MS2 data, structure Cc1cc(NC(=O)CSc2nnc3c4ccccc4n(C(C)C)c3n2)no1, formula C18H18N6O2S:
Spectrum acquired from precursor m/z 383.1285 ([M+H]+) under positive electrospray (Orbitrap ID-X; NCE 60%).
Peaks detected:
{"peaks": [[71.9898, 4], [144.0552, 4], [187.0183, 3], [187.0323, 6], [215.0383, 100], [243.0333, 43], [257.0853, 3], [285.0805, 5]]}
